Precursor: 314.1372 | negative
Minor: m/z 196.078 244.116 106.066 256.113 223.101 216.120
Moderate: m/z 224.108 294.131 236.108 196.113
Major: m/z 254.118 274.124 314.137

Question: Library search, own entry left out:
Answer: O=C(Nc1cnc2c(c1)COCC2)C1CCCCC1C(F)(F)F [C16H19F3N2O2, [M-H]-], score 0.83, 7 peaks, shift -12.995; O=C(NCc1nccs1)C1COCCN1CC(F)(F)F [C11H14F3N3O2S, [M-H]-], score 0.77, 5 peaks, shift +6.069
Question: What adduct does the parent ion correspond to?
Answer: [M-H]-
Question: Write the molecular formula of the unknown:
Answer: C16H20F3NO2
Question: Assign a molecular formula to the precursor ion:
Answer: C16H19F3NO2-
Question: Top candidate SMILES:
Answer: O=C(Nc1ccc(CCO)cc1)C1CCCCC1C(F)(F)F
Question: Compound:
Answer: N-[4-(2-hydroxyethyl)phenyl]-2-(trifluoromethyl)cyclohexane-1-carboxamide
Question: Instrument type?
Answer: Bruker timsTOF Pro 2
Question: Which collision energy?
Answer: stepped 20/40/60 eV
Question: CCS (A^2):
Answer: 185.6
